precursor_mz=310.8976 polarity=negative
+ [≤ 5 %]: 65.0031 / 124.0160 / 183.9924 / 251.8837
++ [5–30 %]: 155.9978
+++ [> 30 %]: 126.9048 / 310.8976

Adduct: [M-H]-
Formula: C8H6ClIO3
Groups: ester; phenol; methoxy; benzene ring; aryl chloride
Smiles: COC(=O)c1cc(Cl)c(O)c(I)c1
Instrument: Orbitrap ID-X, MSn scans merged into one pseudo-MS2
Collision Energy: merged NCE 20/40/45/60
